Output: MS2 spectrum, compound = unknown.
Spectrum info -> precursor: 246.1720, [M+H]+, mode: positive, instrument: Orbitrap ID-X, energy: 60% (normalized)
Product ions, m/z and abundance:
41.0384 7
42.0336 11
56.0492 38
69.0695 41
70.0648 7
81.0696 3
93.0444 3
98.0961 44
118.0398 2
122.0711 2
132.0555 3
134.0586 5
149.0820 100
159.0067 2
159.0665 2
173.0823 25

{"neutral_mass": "245.1640", "formula": "C13H19N5", "groups": "secondary amine, aniline nitrogen, piperidine, pyrimidine", "smiles": "CC1CCNCC1N(C)c1ncnc2[nH]ccc12"}
